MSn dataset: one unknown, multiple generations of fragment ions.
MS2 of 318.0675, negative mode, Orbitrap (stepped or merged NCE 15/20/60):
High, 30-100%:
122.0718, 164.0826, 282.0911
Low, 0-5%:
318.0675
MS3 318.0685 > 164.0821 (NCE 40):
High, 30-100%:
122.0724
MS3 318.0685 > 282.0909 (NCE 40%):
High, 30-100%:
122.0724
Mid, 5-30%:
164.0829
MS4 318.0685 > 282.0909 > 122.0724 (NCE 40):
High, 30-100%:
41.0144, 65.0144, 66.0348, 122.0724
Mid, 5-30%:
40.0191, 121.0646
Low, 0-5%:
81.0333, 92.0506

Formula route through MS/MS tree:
C12H17ClN3O3S- -(C4H7ClO2S)-> C8H10N3O-
C12H17ClN3O3S- -(ClH)-> C12H16N3O3S- -(C6H8O3S)-> C6H8N3-
Q: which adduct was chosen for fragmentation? [M+Cl]-
Give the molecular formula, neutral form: C12H17N3O3S
Proposed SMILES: CC(=O)Nc1cc(C2CC2)nn1C1CCS(=O)(=O)C1
